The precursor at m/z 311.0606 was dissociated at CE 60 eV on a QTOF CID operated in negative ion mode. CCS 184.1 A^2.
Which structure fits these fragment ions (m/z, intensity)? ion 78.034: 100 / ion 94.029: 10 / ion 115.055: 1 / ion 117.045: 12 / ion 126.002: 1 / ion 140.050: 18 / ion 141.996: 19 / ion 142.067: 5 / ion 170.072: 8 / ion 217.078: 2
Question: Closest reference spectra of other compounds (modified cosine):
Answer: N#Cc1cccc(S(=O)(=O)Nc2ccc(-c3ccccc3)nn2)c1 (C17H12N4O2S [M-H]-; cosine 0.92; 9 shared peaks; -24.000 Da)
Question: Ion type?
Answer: [M-H]-
Question: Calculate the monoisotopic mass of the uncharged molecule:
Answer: 312.0681
Question: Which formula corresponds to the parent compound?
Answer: C15H12N4O2S
Question: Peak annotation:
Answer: 170.072 C10H8N3-, 141.996 C5H4NO2S-, 78.034 C5H4N-
Question: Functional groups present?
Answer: sulfonamide; benzene ring; pyridine
Question: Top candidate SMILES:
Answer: c1cccc(-c2ccc(NS(=O)(=O)c3cccnc3)nn2)c1
Question: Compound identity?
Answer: N-(6-phenylpyridazin-3-yl)pyridine-3-sulfonamide
